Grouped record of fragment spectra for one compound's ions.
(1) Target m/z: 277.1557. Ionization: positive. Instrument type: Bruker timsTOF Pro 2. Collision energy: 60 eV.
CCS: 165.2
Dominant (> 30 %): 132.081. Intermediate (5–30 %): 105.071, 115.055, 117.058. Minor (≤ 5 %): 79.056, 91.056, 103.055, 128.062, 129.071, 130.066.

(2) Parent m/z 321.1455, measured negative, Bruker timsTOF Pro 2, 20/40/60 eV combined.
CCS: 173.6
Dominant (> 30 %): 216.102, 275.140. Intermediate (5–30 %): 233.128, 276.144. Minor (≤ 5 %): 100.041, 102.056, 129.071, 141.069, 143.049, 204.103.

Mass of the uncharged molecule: 276.1484 from 277.1557 as [M+H]+, 276.1473 from 321.1455 as [M+HCOO]-.
formula: C15H20N2O3
fragments: from the [M+H]+ precursor, 132.081 C9H10N+, 130.066 C9H8N+, 117.058 C8H7N+, 115.055 C9H7+, 105.071 C8H9+
name: 2-(2-acetyl-1,2,3,4-tetrahydroisoquinolin-1-yl)-N-(2-hydroxyethyl)acetamide
smiles: CC(=O)N1CCc2ccccc2C1CC(=O)NCCO
